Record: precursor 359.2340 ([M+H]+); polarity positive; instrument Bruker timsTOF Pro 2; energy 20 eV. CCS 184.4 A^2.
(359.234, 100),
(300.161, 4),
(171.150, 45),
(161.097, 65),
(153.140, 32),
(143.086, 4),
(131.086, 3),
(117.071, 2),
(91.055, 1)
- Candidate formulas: C16H33F3N2OS (+0.4 ppm), C13H32ClFN6O2 (+2.2 ppm), C21H30N2O3 (+3.0 ppm), C10H30N8O6 (-5.9 ppm), C26H30O (-8.2 ppm); 28 CHNOPSFCl formulas within 10 ppm
- MolecularFormula: C21H30N2O3
- Exercise: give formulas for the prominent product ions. 300.161 C18H22NO3+, 171.150 C9H19N2O+, 161.097 C11H13O+, 153.140 C9H17N2+, 143.086 C11H11+
- Candidate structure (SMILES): CCCNC(=O)C1CCCN(C(=O)C2(c3ccccc3)CCOCC2)C1
